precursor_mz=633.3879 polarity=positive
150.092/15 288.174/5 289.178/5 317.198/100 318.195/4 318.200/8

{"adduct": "[2M+H]+", "formula": "C17H24N4O2", "precursor_ion": "C34H49N8O4+", "smiles": "CCn1c(C)cc(C(=O)NCC2CCOC2c2cn[nH]c2)c1C", "instrument": "Bruker timsTOF Pro 2", "collision_energy": "20 eV", "ccs": "258.4"}
